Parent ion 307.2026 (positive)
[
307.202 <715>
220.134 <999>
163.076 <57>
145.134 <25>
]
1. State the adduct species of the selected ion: [M+H]+
2. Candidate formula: C17H26N2O3
3. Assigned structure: CC(C)c1ccc(C(=O)NCC(C)N2CCOCC2)c(O)c1
4. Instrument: Bruker timsTOF Pro 2
5. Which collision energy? 20 eV
6. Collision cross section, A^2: 178.2
